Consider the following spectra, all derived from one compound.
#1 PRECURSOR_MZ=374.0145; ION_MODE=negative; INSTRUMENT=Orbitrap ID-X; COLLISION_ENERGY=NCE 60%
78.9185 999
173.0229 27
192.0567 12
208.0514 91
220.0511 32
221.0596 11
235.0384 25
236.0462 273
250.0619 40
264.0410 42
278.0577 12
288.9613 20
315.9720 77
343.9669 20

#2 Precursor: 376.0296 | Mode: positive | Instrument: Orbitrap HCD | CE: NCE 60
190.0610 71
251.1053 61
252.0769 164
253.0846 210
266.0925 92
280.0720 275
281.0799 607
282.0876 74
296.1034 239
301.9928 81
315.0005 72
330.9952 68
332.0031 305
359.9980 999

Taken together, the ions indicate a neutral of 375.0218 from 374.0145 as [M-H]-, 375.0223 from 376.0296 as [M+H]+.
Formula: C16H14BrN3O3
Fragments: from the [M-H]- precursor, 315.9720 C13H7BrN3O2-; 250.0619 C14H8N3O2-; 78.9185 Br-
Smiles: COc1cc2ncnc(Nc3ccc(O)c(Br)c3)c2cc1OC
Name: WHI-P154
